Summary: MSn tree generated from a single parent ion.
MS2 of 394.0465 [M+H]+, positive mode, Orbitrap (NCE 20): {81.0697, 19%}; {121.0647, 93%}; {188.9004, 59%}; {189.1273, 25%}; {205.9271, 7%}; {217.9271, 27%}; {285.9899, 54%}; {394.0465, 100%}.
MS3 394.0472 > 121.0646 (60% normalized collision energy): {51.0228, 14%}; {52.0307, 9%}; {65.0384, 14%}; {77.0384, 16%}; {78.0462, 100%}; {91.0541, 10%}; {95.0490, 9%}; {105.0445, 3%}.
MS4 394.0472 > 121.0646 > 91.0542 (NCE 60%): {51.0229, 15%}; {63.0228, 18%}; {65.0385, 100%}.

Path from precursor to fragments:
C18H21BrNO2S+ -(C10H12BrNOS)-> C8H9O+ -(CH2O)-> C7H7+
formula	C18H20BrNO2S
smiles	COc1ccc(C2CCCCN(C(=O)c3cc(Br)cs3)C2)cc1
